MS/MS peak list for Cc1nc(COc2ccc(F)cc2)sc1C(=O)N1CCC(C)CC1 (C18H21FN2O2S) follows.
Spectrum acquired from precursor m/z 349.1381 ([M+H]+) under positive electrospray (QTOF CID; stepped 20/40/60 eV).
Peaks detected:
70.996 2
72.004 3
85.011 3
98.097 50 C6H12N+
110.097 5 C7H12N+
111.014 5 C5H5NS+
112.022 60 C5H6NS+
113.030 34 C5H7NS+
122.060 2
139.010 13
140.017 11 C6H6NOS+
164.108 5
209.111 17
237.106 75
238.114 100
349.139 74 C18H22FN2O2S+
Ion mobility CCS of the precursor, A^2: 188.4
